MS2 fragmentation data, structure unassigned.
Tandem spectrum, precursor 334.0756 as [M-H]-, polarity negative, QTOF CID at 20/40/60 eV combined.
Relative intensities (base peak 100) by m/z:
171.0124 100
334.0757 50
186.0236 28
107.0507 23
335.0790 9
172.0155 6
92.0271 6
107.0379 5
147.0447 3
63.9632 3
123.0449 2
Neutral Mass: 335.0827
Precursor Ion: C16H16NO5S-
Fragments: 186.0236 C7H8NO3S-; 171.0124 C7H7O3S-; 107.0507 C7H7O-
Formula: C16H17NO5S
Rdbe: 9
Groups: carboxylic acid, methoxy, sulfonamide, benzene ring
Smiles: COc1cccc(S(=O)(=O)NC(Cc2ccccc2)C(=O)O)c1
